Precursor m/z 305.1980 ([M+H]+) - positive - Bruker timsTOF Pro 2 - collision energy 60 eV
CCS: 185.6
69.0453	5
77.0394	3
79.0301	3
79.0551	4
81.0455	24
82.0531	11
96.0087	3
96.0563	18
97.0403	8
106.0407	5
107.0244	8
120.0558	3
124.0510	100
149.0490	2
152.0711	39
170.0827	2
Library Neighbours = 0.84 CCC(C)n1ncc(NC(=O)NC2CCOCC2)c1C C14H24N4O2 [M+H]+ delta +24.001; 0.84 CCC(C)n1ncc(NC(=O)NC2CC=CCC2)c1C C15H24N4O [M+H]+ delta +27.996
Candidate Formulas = C16H24N4O2 (+2.6 ppm), C16H32OS2 (+4.2 ppm), C15H28O6 (+7.0 ppm); 12 CHNOPSFCl formulas within 10 ppm
Formula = C16H24N4O2
Groups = amide; pyrazole
Smiles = n1cc(NC(=O)c2cc(C(C)(C)C)on2)c(C)n1C(C)CC
Name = N-[1-(butan-2-yl)-5-methyl-1H-pyrazol-4-yl]-5-tert-butyl-1,2-oxazole-3-carboxamide
